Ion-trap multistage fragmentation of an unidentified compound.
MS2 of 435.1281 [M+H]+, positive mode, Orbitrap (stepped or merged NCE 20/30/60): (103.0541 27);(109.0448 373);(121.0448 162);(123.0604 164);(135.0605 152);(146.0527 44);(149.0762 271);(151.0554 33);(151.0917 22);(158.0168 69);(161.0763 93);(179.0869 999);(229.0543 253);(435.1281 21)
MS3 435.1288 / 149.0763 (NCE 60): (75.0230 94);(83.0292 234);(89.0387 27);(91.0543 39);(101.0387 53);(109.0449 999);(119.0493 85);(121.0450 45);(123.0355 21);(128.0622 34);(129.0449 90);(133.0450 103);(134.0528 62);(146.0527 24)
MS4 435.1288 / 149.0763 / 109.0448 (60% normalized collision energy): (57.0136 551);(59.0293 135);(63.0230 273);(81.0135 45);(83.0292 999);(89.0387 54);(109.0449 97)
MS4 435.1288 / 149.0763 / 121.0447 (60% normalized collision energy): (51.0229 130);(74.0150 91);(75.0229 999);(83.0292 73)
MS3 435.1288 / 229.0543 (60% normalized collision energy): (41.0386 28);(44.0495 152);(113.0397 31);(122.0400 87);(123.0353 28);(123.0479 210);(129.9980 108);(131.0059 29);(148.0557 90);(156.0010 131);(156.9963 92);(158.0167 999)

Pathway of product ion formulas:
C22H22ClF2N2O3+, minus C12H12ClFN2O3 gives C10H10F+, minus C3H4 gives C7H6F+
C22H22ClF2N2O3+, minus C12H12ClFN2O3 gives C10H10F+, minus C2H4 gives C8H6F+
C22H22ClF2N2O3+, minus C12H11FO2 gives C10H11ClFN2O+
1. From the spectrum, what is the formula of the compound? C22H21ClF2N2O3
2. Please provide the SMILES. O=C1C(NC(=O)C2(c3ccc(F)cc3)CCOCC2)CCN1c1ccc(Cl)c(F)c1
